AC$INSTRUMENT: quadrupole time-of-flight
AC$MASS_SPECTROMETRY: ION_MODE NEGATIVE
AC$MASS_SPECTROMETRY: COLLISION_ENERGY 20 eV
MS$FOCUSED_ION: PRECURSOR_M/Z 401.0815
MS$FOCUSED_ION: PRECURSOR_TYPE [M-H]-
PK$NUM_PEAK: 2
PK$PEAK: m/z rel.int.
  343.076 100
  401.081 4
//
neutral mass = 402.0886
candidate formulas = C19H18N2O6S (+0.5 ppm), C28H10N4 (-4.4 ppm), C23H18N2OS2 (+6.8 ppm), C10H12ClF5N10 (+8.1 ppm), C12H12F2N8O6 (+9.9 ppm); 223 CHNOPSFCl formulas within 10 ppm
formula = C19H18N2O6S
fragments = 343.076 C17H15N2O4S-
name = 2-{4-[(2-cyclopropyl-1,3-benzoxazol-5-yl)sulfamoyl]-2-methylphenoxy}acetic acid
smiles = Cc1cc(S(=O)(=O)Nc2ccc3oc(C4CC4)nc3c2)ccc1OCC(=O)O
